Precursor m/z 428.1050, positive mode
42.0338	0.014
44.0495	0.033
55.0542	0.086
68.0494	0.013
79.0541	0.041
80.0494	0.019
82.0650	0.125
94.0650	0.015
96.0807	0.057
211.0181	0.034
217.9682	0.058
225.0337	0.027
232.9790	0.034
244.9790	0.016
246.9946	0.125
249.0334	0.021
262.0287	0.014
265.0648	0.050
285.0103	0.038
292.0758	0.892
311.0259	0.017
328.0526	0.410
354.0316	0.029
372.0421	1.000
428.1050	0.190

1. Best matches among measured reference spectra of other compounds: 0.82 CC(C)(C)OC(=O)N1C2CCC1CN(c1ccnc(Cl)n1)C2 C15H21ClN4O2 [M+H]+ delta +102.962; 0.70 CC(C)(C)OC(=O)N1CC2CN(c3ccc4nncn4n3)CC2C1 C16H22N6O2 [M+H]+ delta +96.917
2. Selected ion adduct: [M+H]+
3. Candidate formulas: C18H20Cl2FN5O2 (-0.2 ppm), C12H26FNO10S2 (-1.2 ppm), C10H17F4N5O9 (+3.5 ppm), C13H22FN5O6S2 (-4.3 ppm); 127 CHNOPSFCl formulas within 5 ppm
4. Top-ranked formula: C18H20Cl2FN5O2
5. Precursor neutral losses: C4H8 (butene) to 372.0421; C5H8O2 (a Boc group, as isobutene + CO2) to 328.0526
6. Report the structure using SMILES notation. n1cc2c(N3CC4CCC(C3)N4C(=O)OC(C)(C)C)nc(Cl)nc2c(F)c1Cl
7. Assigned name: TERT-BUTYL 3-(2,7-DICHLORO-8-FLUOROPYRIDO[4,3-D]PYRIMIDIN-4-YL)-3,8-DIAZABICYCLO[3.2.1]OCTANE-8-CARBOXYLATE
8. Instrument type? Orbitrap ID-X, MSn scans merged into one pseudo-MS2
9. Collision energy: stepped or merged NCE 20/30/40/60
